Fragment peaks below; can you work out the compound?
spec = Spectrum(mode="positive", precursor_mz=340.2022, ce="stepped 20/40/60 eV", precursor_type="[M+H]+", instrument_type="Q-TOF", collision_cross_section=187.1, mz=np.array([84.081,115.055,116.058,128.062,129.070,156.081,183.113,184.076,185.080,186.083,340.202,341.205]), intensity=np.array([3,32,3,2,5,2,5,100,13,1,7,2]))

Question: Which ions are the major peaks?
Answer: 184.076 C12H10NO+; 183.113 C9H15N2O2+
Question: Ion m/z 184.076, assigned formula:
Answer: C12H10NO+
Question: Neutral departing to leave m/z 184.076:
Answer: C8H16N2O
Question: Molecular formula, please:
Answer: C20H25N3O2
Question: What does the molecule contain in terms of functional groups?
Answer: amide, benzene ring, piperidine
Question: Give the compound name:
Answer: N-ethyl-1-(1-methyl-5-phenyl-1H-pyrrole-2-carbonyl)piperidine-3-carboxamide
Question: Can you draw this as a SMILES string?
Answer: CCNC(=O)C1CCCN(C(=O)c2ccc(-c3ccccc3)n2C)C1
